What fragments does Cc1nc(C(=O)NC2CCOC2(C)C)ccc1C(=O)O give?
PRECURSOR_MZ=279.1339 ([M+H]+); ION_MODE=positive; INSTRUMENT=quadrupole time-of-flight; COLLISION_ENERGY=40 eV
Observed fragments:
136.0402:1.00 118.0294:0.22 81.0701:0.08 154.0510:0.06 108.0458:0.06
79.0566:0.06 164.0347:0.05 93.0354:0.05 99.0813:0.04 90.0349:0.03
243.1135:0.03 181.0621:0.02 228.0883:0.02
Collision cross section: 232.7
